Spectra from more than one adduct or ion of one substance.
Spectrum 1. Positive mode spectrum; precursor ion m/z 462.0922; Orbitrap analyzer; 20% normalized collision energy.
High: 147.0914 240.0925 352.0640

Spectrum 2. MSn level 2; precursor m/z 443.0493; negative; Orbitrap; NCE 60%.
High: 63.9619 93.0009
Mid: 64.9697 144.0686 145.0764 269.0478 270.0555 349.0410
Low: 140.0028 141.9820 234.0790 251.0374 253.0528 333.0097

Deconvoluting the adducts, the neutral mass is 444.0584 from 462.0922 as [M+NH4]+, 444.0566 from 443.0493 as [M-H]-.
formula: C18H21ClN2O5S2
fragments: from the [M+NH4]+ precursor, 352.0640 C16H17ClN2O3S+, 147.0914 C9H11N2+
smiles: CCS(=O)(=O)N1CCCc2cc(NS(=O)(=O)c3cc(Cl)ccc3OC)ccc21
